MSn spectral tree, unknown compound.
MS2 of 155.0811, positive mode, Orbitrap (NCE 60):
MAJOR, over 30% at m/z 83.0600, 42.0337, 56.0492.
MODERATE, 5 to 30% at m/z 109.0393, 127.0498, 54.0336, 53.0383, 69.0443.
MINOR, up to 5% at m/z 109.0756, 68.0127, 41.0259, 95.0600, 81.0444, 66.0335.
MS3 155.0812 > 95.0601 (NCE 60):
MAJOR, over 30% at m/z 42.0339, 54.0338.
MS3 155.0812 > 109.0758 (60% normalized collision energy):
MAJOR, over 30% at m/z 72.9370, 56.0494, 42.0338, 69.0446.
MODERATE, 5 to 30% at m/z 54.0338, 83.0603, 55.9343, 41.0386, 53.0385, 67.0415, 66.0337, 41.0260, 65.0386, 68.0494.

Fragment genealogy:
C7H11N2O2+ -(C2H4O2)-> C5H7N2+
C7H11N2O2+ -(CH2O2)-> C6H9N2+
How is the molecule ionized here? [M+H]+
What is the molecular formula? C7H10N2O2
Give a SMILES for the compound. CCn1ncc(C(=O)O)c1C
